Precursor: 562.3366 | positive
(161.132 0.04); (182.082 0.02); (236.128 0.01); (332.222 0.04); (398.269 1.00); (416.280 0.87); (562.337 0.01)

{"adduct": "[M+H]+", "formula": "C31H47NO8", "precursor_ion": "C31H48NO8+", "class": "Lipids and lipid-like molecules > Prenol lipids > Sesquiterpenoids", "smiles": "CC(=CCc1nc(OC)c(OC)c(OC2OC(C)C(O)C(O)C2O)c1C)CC=CC(C)=CC(C)C(O)C(C)=CC", "name": "3'-Deoxytalopiericidin A1", "instrument": "Orbitrap ID-X", "collision_energy": "NCE 20%"}
